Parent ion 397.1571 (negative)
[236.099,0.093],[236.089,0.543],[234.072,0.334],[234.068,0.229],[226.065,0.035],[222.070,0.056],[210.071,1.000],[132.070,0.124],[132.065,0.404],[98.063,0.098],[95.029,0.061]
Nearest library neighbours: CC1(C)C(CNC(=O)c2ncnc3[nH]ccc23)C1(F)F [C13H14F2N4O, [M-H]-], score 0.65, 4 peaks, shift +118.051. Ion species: [M-H]-. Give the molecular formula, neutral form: C22H23FN2O4. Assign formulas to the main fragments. 236.089 C16H11FN-, 210.071 C14H9FN-, 132.065 C5H10NO3-, 98.063 C5H8NO-, 95.029 C6H4F-. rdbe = 12. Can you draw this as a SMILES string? COCC(C)(NC(=O)CCc1c(-c2ccc(F)cc2)[nH]c2ccccc12)C(=O)O. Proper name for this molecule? 2-{3-[2-(4-fluorophenyl)-1H-indol-3-yl]propanamido}-3-methoxy-2-methylpropanoic acid. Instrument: Bruker timsTOF Pro 2. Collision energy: 60 eV. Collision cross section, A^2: 193.2.
